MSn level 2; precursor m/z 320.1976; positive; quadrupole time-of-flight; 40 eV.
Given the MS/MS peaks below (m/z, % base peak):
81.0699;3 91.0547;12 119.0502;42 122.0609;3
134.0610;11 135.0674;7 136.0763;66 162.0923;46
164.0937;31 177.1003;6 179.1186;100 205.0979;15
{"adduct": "[M+H]+", "fragments": "205.0979 C11H13N2O2+; 179.1186 C10H15N2O+; 164.0937 C9H12N2O+; 162.0923 C10H12NO+; 136.0763 C8H10NO+; 135.0674 C8H9NO+; 134.0610 C8H8NO+; 119.0502 C8H7O+", "formula": "C17H25N3O3", "smiles": "C1CN(C(=O)NC2CCOC2(C)C)CCN1c1cccc(O)c1", "name": "N-(2,2-dimethyloxolan-3-yl)-4-(3-hydroxyphenyl)piperazine-1-carboxamide"}
